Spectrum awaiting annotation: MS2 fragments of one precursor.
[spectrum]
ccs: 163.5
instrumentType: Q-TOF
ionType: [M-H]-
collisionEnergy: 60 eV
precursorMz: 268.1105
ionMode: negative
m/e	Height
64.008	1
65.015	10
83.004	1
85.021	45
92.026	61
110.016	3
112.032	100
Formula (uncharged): C12H16FN3O3. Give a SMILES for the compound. O=C(O)C(CNc1ncc(F)cn1)C1CCOCC1.
